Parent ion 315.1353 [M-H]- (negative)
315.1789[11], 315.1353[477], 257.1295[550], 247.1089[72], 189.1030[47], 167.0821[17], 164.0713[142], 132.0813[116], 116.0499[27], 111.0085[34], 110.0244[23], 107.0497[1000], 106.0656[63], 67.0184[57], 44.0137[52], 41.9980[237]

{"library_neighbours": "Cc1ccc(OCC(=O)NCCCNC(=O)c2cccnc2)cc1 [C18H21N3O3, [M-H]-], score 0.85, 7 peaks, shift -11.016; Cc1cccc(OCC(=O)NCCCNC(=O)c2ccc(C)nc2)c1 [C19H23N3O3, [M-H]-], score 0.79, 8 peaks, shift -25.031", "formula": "C17H20N2O4", "diagnostic_ions": "41.9980 = cyanate", "groups": "amide, benzene ring, furan", "smiles": "Cc1ccccc1OCC(=O)NCCCNC(=O)c1ccco1", "instrument": "Orbitrap ID-X", "collision_energy": "NCE 20/30/60 merged"}
